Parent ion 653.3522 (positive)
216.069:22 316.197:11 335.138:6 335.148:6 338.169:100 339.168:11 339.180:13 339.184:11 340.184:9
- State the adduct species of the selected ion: [2M+Na]+
- Formula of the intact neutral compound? C15H21N7O
- Annotated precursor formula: C30H42N14NaO2+
- MS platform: Bruker timsTOF Pro 2
- Collision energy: 20/40/60 eV combined
- Collision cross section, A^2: 243.5
